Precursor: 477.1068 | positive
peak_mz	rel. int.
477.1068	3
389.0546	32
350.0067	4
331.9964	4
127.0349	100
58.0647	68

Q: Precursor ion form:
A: [M+H]+
Q: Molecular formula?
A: C18H22F2N4O5S2
Q: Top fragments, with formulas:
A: 389.0546 C14H15F2N4O3S2+; 350.0067 C14H9FN3O3S2+; 58.0647 C3H8N+
Q: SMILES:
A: CC(Oc1cc(NS(=O)(=O)N2CCC2)nc(SCc2cccc(F)c2F)n1)C(O)CO
Q: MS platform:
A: Orbitrap ID-X
Q: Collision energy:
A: stepped or merged NCE 20/30/60
